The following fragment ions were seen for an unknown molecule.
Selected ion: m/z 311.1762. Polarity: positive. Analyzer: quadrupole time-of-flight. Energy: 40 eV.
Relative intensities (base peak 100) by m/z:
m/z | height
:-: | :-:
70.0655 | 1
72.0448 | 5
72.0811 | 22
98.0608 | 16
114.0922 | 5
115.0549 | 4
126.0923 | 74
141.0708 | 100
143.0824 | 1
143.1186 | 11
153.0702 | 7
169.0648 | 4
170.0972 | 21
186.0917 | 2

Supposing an [M+H]+ ion, M works out to 311.1762 - 1.0073 = 310.1689 Da.
Within 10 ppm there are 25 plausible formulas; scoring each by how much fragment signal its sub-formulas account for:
C19H22N2O2 +2.6 ppm, 100%
C9H20F2N8O2 +3.9 ppm, 97%
C12H19FN8O +7.5 ppm, 97%
Highest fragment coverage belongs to C19H22N2O2, which deviates by +2.6 ppm and has RDBE 10.
Assigned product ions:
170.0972 C12H12N+, loss of C7H11NO2
141.0708 C11H9+, loss of C8H14N2O2
126.0923 C7H12NO+, loss of C12H11NO
98.0608 C5H8NO+, loss of C14H15NO
72.0811 C4H10N+, loss of C15H13NO2
Putative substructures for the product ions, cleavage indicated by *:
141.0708 *Cc1ccc2ccccc2c1
126.0923 *CCC(=O)N1CCCC1
98.0608 *C(=O)N1CCCC1
72.0811 *N1CCCC1
We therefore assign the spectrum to O=C(Cc1ccc2ccccc2c1)NCCC(=O)N1CCCC1, a compound of formula C19H22N2O2.
